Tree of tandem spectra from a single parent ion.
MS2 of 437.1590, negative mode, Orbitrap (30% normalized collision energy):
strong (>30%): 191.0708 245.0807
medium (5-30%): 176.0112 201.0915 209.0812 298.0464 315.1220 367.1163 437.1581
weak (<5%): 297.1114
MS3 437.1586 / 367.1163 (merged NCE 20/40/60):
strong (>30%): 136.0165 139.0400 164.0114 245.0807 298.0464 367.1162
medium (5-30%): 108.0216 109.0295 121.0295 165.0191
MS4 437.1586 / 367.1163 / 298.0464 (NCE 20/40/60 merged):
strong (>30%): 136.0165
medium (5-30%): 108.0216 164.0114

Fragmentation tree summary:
C25H25O7-, minus C4H6O gives C21H19O6-, minus C5H9 gives C16H10O6-
adduct: [M-H]-
formula: C25H26O7
smiles: C=C(C)C(O)Cc1c(O)cc(O)c2c(=O)c(CC=C(C)C)c(-c3ccc(O)cc3O)oc12
